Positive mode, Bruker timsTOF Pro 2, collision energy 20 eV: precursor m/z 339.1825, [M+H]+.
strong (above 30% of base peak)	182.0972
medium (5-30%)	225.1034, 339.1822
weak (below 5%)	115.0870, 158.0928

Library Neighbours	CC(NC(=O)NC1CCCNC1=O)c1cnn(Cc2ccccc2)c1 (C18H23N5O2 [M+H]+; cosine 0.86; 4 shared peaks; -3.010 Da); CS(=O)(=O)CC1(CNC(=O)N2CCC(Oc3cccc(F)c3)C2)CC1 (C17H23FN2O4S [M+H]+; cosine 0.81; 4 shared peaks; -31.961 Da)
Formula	C19H22N4O2
Precursor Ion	C19H23N4O2+
Smiles	CC(NC(=O)N1CCNC(=O)CC1)c1ccc(-c2cccnc2)cc1
